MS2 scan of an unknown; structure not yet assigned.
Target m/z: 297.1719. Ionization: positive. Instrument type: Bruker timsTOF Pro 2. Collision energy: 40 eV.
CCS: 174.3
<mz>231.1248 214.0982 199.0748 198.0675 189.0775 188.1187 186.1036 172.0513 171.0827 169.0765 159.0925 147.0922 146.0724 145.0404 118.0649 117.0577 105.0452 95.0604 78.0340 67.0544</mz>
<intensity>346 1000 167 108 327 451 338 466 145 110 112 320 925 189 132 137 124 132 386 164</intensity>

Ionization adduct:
[M+H]+
State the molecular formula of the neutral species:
C17H20N4O
Proposed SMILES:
CC(C)c1c(C(=O)NC2CC=CC2)cnn1-c1ccccn1
